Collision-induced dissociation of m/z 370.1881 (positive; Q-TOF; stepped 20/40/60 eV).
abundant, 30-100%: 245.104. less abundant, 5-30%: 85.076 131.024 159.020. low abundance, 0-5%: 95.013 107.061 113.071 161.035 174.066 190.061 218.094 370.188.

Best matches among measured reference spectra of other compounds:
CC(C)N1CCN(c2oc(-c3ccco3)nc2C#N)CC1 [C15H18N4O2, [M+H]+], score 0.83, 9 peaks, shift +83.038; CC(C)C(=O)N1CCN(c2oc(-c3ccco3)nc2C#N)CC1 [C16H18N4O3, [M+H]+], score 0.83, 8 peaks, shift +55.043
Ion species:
[M+H]+
Which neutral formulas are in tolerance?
C19H23N5O3 (+2.0 ppm), C18H27NO7 (+5.6 ppm), C16H27N5O3S (-7.1 ppm), C14H21F2N9O (-7.8 ppm), C13H28ClN5O5 (+7.9 ppm); 52 CHNOPSFCl formulas within 10 ppm
Best-fit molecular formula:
C19H23N5O3
Predicted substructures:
nitrile; urea; piperazine; furan
Annotated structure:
CC1CCCC1NC(=O)N1CCN(c2oc(-c3ccco3)nc2C#N)CC1
